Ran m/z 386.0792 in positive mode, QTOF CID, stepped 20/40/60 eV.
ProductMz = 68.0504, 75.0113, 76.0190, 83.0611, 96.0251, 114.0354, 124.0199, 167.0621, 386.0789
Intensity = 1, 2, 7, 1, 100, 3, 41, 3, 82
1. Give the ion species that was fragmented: [M+H]+
2. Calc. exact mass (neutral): 385.0708
3. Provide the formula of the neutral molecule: C16H14F3N3O3S
4. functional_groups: amide, sulfonamide, benzene ring, pyridine, piperazine, aryl fluoride
5. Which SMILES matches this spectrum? O=C(c1ccc(F)cn1)N1CCN(S(=O)(=O)c2cc(F)ccc2F)CC1
